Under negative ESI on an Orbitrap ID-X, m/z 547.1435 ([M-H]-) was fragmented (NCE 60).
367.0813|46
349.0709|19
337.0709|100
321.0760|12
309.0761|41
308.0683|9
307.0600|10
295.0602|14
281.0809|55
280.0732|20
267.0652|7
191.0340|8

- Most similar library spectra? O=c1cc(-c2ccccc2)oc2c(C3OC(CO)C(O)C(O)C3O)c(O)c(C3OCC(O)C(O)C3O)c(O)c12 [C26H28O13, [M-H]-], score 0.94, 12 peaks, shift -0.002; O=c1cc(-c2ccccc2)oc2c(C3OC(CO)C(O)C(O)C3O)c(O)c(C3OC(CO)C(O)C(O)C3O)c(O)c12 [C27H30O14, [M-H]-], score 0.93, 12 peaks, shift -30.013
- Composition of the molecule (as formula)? C26H28O13
- Best-matching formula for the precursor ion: C26H27O13-
- Losses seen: C6H12O6 (a hexose) to 367.0813
- How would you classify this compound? Flavonoid glycosides
- Biosynthetic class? Shikimates and Phenylpropanoids / Flavonoids
- Canonical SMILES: O=c1cc(-c2ccccc2)oc2c(C3OCC(O)C(O)C3O)c(O)c(C3OC(CO)C(O)C(O)C3O)c(O)c12
- Annotated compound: Chrysin 6-C-glucoside 8-C-arabinoside
- Taxa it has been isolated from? Scutellaria baicalensis
